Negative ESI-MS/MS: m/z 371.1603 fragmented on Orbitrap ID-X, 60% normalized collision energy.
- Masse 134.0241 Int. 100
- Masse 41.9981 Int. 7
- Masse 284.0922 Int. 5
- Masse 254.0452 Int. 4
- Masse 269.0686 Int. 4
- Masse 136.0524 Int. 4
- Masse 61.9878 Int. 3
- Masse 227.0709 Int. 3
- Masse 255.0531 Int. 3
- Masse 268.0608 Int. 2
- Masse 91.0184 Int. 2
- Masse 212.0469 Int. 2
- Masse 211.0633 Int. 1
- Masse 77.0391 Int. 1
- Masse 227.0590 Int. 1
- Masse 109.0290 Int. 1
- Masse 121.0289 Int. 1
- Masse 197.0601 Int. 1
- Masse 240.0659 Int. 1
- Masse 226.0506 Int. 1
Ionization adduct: [M-H]-
Formula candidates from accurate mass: C13H27ClF2N6S (+0.3 ppm), C20H24N2O5 (-2.5 ppm), C13H24N8O3S (-4.4 ppm), C13H30ClN4O4P (-4.7 ppm); 37 CHNOPSFCl formulas within 5 ppm
Empirical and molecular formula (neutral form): C20H24N2O5
Which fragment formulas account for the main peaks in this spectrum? 284.0922 C16H14NO4-, 269.0686 C15H11NO4-, 136.0524 C8H8O2-, 134.0241 C7H4NO2-, 41.9981 CNO-
Annotation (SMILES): COc1cc(C(=O)Nc2cccc(OCC(=O)N(C)C)c2)cc(OC)c1C
